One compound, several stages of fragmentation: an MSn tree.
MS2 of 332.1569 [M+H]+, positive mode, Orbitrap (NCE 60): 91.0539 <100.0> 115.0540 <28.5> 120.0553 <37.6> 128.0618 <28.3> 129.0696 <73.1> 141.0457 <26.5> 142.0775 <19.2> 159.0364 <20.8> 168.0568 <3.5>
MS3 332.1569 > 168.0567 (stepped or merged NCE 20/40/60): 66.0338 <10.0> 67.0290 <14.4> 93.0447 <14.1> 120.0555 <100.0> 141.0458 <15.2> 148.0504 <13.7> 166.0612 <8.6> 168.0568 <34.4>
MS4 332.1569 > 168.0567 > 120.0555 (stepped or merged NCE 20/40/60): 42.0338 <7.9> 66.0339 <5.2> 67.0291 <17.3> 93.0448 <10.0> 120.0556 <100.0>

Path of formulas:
C18H20F2N3O+ -(C11H13F)-> C7H7FN3O+ -(CHFO)-> C6H6N3+
formula	C18H19F2N3O
smiles	c1ccccc1C1CC2(C1)CN(C(=O)c1cn(C)nc1C(F)F)C2
